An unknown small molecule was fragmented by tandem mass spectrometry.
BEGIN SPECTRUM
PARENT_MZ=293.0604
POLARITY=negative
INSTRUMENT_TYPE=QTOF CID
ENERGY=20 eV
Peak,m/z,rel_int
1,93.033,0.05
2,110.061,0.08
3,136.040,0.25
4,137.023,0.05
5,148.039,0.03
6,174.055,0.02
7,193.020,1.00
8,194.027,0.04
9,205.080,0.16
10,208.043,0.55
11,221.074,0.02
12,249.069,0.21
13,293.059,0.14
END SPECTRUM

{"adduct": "[M-H]-", "fragments": "249.069 C12H13N2O2S-, 205.080 C11H13N2S-, 136.040 C7H6NO2-, 110.061 C6H8NO-, 93.033 C6H5O-", "neutral_losses": "CO2 (carbon dioxide) to 249.069", "formula": "C13H14N2O4S", "rdbe": "8", "groups": "carboxylic acid; amide; furan; thiazole", "smiles": "Cc1nc(C)c(C(=O)NCc2cc(C(=O)O)c(C)o2)s1", "name": "5-{[(2,4-dimethyl-1,3-thiazol-5-yl)formamido]methyl}-2-methylfuran-3-carboxylic acid"}
